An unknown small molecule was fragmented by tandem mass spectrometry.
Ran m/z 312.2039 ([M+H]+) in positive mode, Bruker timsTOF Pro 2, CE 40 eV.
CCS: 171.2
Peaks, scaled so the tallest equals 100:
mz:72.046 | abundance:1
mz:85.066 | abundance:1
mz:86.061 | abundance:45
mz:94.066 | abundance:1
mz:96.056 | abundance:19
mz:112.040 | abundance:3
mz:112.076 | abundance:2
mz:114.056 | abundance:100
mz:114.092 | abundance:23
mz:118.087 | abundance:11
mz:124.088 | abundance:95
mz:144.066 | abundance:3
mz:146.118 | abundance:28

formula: C14H25N5O3
name: N-[(2-ethyl-5-methyl-2H-1,2,3-triazol-4-yl)methyl]-3-(2-methoxyethyl)morpholine-4-carboxamide
smiles: CCn1nc(C)c(CNC(=O)N2CCOCC2CCOC)n1
